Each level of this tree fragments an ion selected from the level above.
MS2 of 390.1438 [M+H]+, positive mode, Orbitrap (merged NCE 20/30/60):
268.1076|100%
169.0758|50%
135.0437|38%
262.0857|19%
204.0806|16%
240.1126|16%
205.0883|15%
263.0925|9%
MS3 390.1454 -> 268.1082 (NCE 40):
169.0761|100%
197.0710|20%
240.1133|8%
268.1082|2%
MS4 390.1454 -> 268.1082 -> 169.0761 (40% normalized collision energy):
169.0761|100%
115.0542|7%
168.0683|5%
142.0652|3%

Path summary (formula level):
C22H20N3O4+ -(C7H6O2)-> C15H14N3O2+ -(C4H5NO2)-> C11H9N2+
FORMULA	C22H19N3O4
SMILES	CN1CC(=O)N2C(Cc3c([nH]c4ccccc34)C2c2ccc3c(c2)OCO3)C1=O
NAME	Tadalafil
